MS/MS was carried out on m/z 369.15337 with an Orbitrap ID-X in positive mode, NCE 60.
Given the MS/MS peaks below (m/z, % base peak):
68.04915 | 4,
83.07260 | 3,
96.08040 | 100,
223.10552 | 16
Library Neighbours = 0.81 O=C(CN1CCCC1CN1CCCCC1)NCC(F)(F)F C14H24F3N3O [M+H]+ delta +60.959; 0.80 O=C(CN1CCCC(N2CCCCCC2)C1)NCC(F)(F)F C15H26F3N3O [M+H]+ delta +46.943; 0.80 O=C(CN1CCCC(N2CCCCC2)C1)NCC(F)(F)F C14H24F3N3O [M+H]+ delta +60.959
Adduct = [M+H]+
Candidate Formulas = C17H19F3N4O2 (+0.2 ppm), C12H22F6N4S (-2.3 ppm), C11H24N6O6S (-4.6 ppm); 45 CHNOPSFCl formulas within 5 ppm
Formula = C17H19F3N4O2
Smiles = C1CCCN(CC(=O)NCC(F)(F)F)C1c1nc(-c2ccccc2)no1
